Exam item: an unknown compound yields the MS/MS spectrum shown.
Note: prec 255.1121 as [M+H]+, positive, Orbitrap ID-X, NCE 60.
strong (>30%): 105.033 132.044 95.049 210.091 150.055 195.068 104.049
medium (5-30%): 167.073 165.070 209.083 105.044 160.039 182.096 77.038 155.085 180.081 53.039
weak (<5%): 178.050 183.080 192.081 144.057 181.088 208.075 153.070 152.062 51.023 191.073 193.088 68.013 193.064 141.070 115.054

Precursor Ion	C15H15N2O2+
Diagnostic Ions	105.033 = benzoyl, 77.038 = phenyl
Formula	C15H14N2O2
Rdbe	10
Class	Benzophenones
Smiles	NC(=O)Cc1cccc(C(=O)c2ccccc2)c1N
Name	Nepafenac
